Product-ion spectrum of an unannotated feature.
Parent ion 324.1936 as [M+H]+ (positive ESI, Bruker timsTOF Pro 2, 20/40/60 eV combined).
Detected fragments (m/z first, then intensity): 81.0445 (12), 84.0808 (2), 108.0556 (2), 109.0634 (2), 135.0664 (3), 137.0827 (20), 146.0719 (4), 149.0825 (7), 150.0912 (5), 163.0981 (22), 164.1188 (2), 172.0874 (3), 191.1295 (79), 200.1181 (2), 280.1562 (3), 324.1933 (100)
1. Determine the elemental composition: C17H21N7
2. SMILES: c1ccc(CC#N)nc1NCC1CCCN1c1cc(NC)ncn1
